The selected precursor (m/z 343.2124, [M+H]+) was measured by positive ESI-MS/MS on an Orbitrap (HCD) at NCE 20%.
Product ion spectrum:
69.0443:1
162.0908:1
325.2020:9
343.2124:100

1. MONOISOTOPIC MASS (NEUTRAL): 342.2056
2. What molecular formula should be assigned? C19H26N4O2
3. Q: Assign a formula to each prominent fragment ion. 325.2020 C19H25N4O+
4. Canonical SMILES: Cc1cc(CCC(=O)NC2CC(Cn3cccn3)CC2O)cc(C)n1
